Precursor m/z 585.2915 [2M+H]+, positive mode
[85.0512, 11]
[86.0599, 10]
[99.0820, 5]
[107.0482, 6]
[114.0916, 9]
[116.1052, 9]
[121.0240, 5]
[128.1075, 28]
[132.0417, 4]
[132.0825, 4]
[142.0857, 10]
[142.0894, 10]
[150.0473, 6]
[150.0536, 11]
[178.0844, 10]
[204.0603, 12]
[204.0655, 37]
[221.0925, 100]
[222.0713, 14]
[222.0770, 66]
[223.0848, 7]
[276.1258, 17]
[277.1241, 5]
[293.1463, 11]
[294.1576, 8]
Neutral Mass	292.1423
Formula	C15H20N2O4
Smiles	CC1CCOCCN1C(=O)COc1ccc(C(N)=O)cc1
Instrument	Bruker timsTOF Pro 2
Collision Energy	60 eV
Ccs	235.0
